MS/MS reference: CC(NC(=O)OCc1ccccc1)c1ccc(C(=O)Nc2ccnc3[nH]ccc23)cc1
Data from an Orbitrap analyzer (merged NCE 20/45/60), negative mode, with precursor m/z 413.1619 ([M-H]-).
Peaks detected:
41.998 (5, CNO-), 115.030 (2, C7H3N2-), 132.056 (5, C7H6N3-), 158.035 (20, C8H4N3O-), 236.082 (11, C14H10N3O-), 262.098 (100, C16H12N3O-), 263.093 (4, C15H11N4O-), 305.104 (20, C17H13N4O2-), 413.162 (76, C24H21N4O3-)
